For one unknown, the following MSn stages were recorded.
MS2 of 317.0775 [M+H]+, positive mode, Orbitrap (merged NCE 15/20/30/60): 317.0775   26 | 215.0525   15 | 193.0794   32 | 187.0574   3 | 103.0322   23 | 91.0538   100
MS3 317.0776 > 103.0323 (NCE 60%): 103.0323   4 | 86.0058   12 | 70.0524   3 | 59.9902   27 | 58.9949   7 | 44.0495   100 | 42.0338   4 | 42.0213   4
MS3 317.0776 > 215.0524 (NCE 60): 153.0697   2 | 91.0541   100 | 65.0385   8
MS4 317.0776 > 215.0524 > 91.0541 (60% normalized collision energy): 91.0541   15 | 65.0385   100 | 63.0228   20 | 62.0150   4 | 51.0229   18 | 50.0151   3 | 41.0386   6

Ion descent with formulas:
C16H17N2OS2+ -(C13H10OS)-> C3H7N2S+
Formula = C16H16N2OS2
Smiles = O=C(Cc1cccs1)N1CCN=C1SCc1ccccc1
